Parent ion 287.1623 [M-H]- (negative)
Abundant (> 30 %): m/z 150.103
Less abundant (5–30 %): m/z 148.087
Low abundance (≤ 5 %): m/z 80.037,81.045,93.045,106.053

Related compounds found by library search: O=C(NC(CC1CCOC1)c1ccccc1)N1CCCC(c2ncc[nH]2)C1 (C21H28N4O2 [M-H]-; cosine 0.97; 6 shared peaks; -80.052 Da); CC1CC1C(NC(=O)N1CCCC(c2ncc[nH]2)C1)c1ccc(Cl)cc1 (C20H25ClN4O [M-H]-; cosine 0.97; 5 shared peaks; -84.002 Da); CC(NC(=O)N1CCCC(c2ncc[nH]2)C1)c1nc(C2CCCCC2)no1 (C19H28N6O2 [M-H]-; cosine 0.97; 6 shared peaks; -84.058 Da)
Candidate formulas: C14H20N6O (-1.0 ppm), C9H20F4N6 (+3.5 ppm), C11H21FN6O2 (-4.9 ppm); 7 CHNOPSFCl formulas within 5 ppm
Give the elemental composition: C14H20N6O
What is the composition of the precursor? C14H19N6O-
Product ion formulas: 150.103 C8H12N3-; 148.087 C8H10N3-; 81.045 C4H5N2-
Give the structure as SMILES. CCn1cc(CC(=O)N2CCCC(c3ncc[nH]3)C2)nn1
Instrument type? Orbitrap ID-X
Collision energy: NCE 60%
